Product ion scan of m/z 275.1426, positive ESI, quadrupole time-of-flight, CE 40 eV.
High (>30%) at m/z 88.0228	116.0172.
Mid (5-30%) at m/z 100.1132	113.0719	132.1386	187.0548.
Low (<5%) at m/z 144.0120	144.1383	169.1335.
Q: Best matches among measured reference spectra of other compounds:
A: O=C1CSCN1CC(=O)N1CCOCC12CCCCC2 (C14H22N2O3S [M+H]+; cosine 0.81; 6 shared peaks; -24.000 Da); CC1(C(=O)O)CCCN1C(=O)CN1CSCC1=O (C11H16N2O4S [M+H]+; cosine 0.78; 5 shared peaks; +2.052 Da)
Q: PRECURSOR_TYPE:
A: [M+H]+
Q: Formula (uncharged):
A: C12H22N2O3S
Q: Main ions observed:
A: 187.0548 C7H11N2O2S+; 169.1335 C9H17N2O+; 144.0120 C5H6NO2S+; 132.1386 C7H18NO+; 116.0172 C4H6NOS+; 113.0719 C5H9N2O+; 100.1132 C6H14N+; 88.0228 C3H6NS+
Q: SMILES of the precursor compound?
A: COCCN(CC(C)C)C(=O)CN1CSCC1=O
